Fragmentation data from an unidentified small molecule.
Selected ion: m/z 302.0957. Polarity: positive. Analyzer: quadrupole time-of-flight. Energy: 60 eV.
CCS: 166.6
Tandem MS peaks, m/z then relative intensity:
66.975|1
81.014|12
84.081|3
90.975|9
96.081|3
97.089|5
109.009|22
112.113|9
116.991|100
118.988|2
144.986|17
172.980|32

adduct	[M+H]+
formula	C14H17ClFNO3
smiles	CC(C)(O)C1CCCN1C(=O)c1cc(F)c(O)c(Cl)c1
